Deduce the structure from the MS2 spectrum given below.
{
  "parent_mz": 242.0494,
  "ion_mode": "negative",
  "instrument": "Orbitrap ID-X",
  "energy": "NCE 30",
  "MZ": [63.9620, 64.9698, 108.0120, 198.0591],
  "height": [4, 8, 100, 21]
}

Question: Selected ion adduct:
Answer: [M-H]-
Question: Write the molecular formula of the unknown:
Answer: C10H13NO4S
Question: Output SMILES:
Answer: CN(C)S(=O)(=O)c1ccc(C)c(C(=O)O)c1
